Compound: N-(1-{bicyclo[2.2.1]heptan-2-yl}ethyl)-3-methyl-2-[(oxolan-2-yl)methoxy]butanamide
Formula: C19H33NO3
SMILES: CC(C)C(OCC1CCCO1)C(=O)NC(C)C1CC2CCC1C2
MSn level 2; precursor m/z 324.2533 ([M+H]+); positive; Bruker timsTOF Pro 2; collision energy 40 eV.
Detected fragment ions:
81.0701:100; 85.0650:88; 123.1176:38; 67.0547:29; 79.0544:12; 157.1229:5; 118.0869:4; 240.1957:3; 65.0389:3; 95.0861:3; 100.0765:3; 101.0600:2.
CCS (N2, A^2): 183.4
